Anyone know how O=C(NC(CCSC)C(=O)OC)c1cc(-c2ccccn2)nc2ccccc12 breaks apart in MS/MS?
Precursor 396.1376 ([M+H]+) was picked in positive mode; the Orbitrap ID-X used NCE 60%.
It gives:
#1 205.0760	100% "C14H9N2+"
#2 206.0838	25%
#3 233.0709	8% "C15H9N2O+"
#4 238.0737	2% "C14H10N2O2+"
#5 288.1132	6% "C18H14N3O+"
